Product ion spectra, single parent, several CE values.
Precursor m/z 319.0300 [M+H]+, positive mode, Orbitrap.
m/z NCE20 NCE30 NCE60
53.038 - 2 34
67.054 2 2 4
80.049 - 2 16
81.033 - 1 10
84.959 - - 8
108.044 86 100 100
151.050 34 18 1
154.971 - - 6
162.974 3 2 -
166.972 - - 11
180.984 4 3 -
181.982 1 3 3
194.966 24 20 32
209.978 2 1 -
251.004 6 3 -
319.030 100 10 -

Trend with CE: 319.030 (C15H12ClN2O2S+) dominant early, 108.044 (C6H6NO+) dominant late.
{"fragments": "194.966 C9H4ClOS+; 166.972 C8H4ClS+; 151.050 C7H7N2O2+; 108.044 C6H6NO+; 80.049 C5H6N+", "formula": "C15H11ClN2O2S", "smiles": "CC(=NNC(=O)c1sc2ccccc2c1Cl)c1ccco1"}
